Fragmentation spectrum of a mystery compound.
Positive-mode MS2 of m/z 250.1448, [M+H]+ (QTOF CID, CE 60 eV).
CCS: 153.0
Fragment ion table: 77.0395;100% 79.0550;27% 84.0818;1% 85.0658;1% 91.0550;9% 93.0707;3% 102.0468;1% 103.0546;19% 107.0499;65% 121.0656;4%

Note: [M+H]+ assumed; M = 250.1448 - 1.0073 = 249.1375 Da.
Got 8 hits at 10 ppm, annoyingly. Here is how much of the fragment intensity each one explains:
C14H19NO3 +4.1 ppm, 100%
C12H16FN5 -5.8 ppm, 100%
C8H20N5O2P +8.3 ppm, 15%
Fragment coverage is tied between C14H19NO3 and C12H16FN5; the assignment is C14H19NO3 (+4.1 ppm, RDBE 6).
Product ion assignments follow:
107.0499 C7H7O+, loss of C7H13NO2
103.0546 C8H7+, loss of C6H13NO3
91.0550 C7H7+, loss of C7H13NO3; benzyl/tropylium
79.0550 C6H7+, loss of C8H13NO3
77.0395 C6H5+, loss of C8H15NO3; phenyl
In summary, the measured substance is CC1(NC(=O)CCc2ccccc2O)CCOC1, of composition C14H19NO3.
